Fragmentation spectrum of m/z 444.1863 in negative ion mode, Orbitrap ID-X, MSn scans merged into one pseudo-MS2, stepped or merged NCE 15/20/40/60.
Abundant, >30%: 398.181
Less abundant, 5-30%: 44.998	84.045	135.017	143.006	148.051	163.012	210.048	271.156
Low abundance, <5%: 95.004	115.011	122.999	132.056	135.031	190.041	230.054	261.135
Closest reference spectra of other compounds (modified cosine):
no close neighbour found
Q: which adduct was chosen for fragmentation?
[M+HCOO]-
Molecular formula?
C18H24F3N5O2
Precursor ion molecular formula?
C19H25F3N5O4-
Exercise: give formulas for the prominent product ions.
398.181 C18H23F3N5O2-, 271.156 C15H19N4O-, 230.054 C9H7F3N3O-, 148.051 C7H6N3O-, 84.045 C4H6NO-
Identify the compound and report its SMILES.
O=C(Nc1cn(CC(F)(F)F)nc1C1CC1)N1CCC(N2CCCC2=O)CC1
